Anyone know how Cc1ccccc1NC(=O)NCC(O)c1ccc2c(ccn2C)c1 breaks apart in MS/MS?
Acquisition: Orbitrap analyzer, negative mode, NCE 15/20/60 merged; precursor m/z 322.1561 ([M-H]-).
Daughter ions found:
                    mz Relative intensity [%]                    Ion
--------------------------------------------------------------------
               41.9979                     46                   CNO-
              106.0653                     17
              215.0808                    100
